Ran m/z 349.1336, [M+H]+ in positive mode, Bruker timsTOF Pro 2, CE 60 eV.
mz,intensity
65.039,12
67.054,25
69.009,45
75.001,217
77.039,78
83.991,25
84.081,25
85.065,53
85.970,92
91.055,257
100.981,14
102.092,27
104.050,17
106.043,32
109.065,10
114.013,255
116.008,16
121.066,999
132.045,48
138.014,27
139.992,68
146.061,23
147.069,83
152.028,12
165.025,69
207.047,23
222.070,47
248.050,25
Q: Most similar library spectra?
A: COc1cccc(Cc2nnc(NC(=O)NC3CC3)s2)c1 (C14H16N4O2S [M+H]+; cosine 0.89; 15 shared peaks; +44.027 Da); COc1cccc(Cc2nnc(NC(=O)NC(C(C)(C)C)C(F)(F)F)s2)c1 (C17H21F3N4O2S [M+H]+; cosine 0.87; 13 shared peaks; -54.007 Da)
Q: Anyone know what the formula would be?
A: C16H20N4O3S
Q: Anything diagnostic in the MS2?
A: 91.055 = benzyl/tropylium, 77.039 = phenyl
Q: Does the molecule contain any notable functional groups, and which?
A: methoxy, urea, benzene ring
Q: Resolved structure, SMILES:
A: COc1cccc(Cc2nnc(NC(=O)NCC3CCCO3)s2)c1
